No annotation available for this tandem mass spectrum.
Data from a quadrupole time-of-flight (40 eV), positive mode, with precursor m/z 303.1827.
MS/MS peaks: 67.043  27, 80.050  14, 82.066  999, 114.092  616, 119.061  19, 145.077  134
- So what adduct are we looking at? [M+H]+
- Monoisotopic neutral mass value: 302.1743
- Assign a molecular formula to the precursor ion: C16H23N4O2+
- Peak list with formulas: 145.077 C9H9N2+; 114.092 C6H12NO+; 82.066 C5H8N+
- The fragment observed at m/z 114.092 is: C6H12NO+
- Which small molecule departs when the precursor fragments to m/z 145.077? C7H14N2O2
- Determine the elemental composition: C16H22N4O2
- How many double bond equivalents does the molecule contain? 8
- Detected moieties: amide; methoxy; tertiary amine; pyridine; pyrrolidine; imidazole
- What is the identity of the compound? (2S,4S)-4-methoxy-1-methyl-N-({8-methylimidazo[1,2-a]pyridin-2-yl}methyl)pyrrolidine-2-carboxamide
- SMILES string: COC1CC(C(=O)NCc2cn3cccc(C)c3n2)N(C)C1
